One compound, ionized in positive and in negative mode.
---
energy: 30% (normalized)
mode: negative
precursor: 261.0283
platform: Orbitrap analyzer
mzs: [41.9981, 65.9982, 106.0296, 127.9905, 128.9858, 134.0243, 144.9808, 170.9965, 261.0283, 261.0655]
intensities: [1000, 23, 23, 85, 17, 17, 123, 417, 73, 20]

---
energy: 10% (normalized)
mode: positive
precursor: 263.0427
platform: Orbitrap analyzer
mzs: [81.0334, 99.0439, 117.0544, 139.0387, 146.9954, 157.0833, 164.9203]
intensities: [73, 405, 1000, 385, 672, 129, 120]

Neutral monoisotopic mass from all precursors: 262.0356 from 261.0283 as [M-H]-; 262.0354 from 263.0427 as [M+H]+.
Identify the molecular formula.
C9H11ClN2O5
Major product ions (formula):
from the [M+H]+ precursor, 146.9954 C4H4ClN2O2+; 117.0544 C5H9O3+; 99.0439 C5H7O2+; 81.0334 C5H5O+
Translate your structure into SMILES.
[nH]1c(=O)c(Cl)cn(C2CC(O)C(CO)O2)c1=O
Compound:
5-Chloro-2'-deoxyuridine
